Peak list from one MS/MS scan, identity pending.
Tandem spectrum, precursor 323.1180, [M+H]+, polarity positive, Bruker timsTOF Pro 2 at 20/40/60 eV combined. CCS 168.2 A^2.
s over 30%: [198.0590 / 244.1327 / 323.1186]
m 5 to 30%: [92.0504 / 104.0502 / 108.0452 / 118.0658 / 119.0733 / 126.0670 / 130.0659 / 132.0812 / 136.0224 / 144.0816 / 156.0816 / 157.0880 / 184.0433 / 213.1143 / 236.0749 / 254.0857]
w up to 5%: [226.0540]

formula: C14H18N4O3S
smiles: CS(=O)(=O)c1ccccc1N1CCOC(Cn2cncn2)C1
name: 4-(2-methanesulfonylphenyl)-2-[(1H-1,2,4-triazol-1-yl)methyl]morpholine
